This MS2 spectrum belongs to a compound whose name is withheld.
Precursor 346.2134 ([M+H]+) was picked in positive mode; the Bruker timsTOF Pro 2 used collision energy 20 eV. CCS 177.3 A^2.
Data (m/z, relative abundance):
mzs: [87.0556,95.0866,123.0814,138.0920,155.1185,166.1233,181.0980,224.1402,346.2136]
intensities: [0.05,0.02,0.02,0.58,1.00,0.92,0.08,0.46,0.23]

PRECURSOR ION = C19H28N3O3+
FRAGMENTS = 166.1233 C10H16NO+, 155.1185 C8H15N2O+, 138.0920 C8H12NO+
FORMULA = C19H27N3O3
RDBE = 8
SMILES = C1(NC(=O)NCCOc2cc(C)cc(C)c2)CCC(=O)NC12CCC2
